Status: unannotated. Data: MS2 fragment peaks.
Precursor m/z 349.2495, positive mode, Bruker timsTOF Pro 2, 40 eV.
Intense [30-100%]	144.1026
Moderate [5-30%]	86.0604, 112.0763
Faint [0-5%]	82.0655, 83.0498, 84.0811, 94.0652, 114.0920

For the [M+H]+ case the neutral comes to 349.2495 - 1.0073 = 348.2422 Da.
Candidates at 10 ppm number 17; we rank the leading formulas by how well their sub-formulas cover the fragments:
C20H32N2O3 +2.7 ppm, 100%
C14H33N6O2P +5.6 ppm, 100%
C13H29FN8O2 +7.1 ppm, 100%
C17H33FN2O4 -0.6 ppm, 98%
Fragment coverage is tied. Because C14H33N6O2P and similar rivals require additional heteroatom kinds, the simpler C20H32N2O3 is chosen (+2.7 ppm; RDBE 6).
So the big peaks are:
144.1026 C7H14NO2+, loss of C13H19NO
112.0763 C6H10NO+, loss of C14H23NO2
86.0604 C4H8NO+, loss of C16H25NO2
Match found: C20H32N2O3 / COC1CC(CO)N(CC(=O)NCCc2ccc(C(C)(C)C)cc2)C1
